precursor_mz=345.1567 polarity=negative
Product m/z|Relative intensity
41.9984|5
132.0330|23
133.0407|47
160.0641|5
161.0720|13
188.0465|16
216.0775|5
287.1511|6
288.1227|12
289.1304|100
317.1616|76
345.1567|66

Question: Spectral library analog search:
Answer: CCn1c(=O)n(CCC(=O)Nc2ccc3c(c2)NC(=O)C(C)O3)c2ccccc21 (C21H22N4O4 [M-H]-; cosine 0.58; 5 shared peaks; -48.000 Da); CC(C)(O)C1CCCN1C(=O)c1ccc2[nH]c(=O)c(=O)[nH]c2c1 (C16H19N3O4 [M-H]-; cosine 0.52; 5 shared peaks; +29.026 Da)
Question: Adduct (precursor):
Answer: [M-H]-
Question: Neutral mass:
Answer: 346.1641
Question: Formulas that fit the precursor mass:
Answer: C13H27FO9 (+0.2 ppm), C17H22N4O4 (-0.4 ppm), C17H28ClFN2S (-1.7 ppm), C11H28Cl2N6O2 (-3.2 ppm); 29 CHNOPSFCl formulas within 5 ppm
Question: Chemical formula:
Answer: C17H22N4O4
Question: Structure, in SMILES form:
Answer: CCn1c(=O)c(=O)[nH]c2cc(C(=O)NCC3CN(C)CCO3)ccc21
Question: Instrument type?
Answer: Orbitrap ID-X, MSn scans merged into one pseudo-MS2
Question: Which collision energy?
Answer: stepped or merged NCE 20/40/45/60
